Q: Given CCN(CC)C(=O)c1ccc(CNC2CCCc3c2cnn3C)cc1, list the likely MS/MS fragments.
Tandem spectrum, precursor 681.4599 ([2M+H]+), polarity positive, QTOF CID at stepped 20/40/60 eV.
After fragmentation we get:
tall, over 30% at m/z 341.234 [C20H29N4O+]	135.092 [C8H11N2+].
medium, 5 to 30% at m/z 268.145 [C16H18N3O+]	207.150 [C12H19N2O+].
Collision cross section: 261.5
